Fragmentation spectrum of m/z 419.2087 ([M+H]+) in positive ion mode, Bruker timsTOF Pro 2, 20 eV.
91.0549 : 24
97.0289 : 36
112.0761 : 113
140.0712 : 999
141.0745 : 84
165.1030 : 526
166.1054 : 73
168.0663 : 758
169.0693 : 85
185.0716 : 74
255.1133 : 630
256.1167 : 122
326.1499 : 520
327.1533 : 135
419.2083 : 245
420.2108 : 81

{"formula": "C24H26N4O3", "fragments": "326.1499 C18H20N3O3+; 255.1133 C15H15N2O2+; 185.0716 C11H9N2O+; 168.0663 C8H10NO3+; 165.1030 C9H13N2O+; 140.0712 C7H10NO2+; 112.0761 C6H10NO+; 97.0289 C5H5O2+", "smiles": "c1cccc(NC(=O)CN(C)C(=O)C2CCOC2c2cnn(Cc3ccccc3)c2)c1"}
